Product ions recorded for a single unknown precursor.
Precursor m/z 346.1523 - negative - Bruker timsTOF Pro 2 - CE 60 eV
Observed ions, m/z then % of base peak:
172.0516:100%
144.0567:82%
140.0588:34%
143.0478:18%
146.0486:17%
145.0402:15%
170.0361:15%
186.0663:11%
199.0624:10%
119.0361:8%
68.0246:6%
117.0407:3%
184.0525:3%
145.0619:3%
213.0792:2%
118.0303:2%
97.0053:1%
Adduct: [M+HCOO]-
Formula: C15H19N5O2
Smiles: CN(CC(=O)NC(C)C)C(=O)c1ccc(-n2cncn2)cc1
